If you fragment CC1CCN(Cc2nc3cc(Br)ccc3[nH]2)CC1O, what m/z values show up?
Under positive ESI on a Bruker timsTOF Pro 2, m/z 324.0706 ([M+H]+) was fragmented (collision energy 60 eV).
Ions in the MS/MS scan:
[82.0652,63]  [84.0816,89]  [85.0650,174]  [86.0600,153]  [96.0809,31]  [97.0891,87]  [98.0968,216]  [103.0425,53]  [108.0820,27]  [110.0968,113]  [118.0534,119]  [128.1073,999]  [130.0528,215]  [181.9606,22]  [196.9703,106]  [208.9710,201]
